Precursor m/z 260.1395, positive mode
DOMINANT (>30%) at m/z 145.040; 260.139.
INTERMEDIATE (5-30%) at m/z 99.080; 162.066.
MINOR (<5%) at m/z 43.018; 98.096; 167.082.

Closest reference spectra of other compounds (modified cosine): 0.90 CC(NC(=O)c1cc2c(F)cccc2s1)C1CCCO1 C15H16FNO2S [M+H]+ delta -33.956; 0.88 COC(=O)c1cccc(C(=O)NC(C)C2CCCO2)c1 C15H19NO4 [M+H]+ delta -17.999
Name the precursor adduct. [M+H]+
Possible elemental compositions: C14H17N3O2 (+0.6 ppm), C11H21ClF3N (+2.9 ppm), C9H20F3N3S (-3.0 ppm), C11H18FN3O3 (-3.8 ppm), C9H18ClN7 (+3.9 ppm); 7 CHNOPSFCl formulas within 5 ppm
Molecular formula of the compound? C14H17N3O2
Parent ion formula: C14H18N3O2+
For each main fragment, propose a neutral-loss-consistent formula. 162.066 C8H8N3O+; 145.040 C8H5N2O+; 99.080 C6H11O+
Enter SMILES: CC1OCCC1(C)NC(=O)c1cccc2[nH]ncc12
Which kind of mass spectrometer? Orbitrap ID-X
Which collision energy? NCE 20%
